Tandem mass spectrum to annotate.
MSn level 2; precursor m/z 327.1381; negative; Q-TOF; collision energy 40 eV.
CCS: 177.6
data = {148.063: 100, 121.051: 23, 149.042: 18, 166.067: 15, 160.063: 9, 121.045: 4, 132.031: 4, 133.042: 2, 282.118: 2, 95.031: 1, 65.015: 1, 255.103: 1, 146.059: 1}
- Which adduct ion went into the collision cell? [M-H]-
- Monoisotopic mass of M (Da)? 328.1448
- Assigned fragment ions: 166.067 C9H9FNO-; 160.063 C7H6N5-; 149.042 C9H6FO-; 148.063 C6H6N5-; 121.051 C5H5N4-
- Name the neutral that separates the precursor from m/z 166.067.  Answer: C7H7N5
- Composition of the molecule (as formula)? C16H17FN6O
- Anyone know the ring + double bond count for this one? 11
- What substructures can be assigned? amide, aniline nitrogen, benzene ring, pyrazole, pyrimidine, aryl fluoride
- Molecular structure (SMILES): Cn1ncc2c(NCC(Cc3ccc(F)cc3)C(N)=O)ncnc21
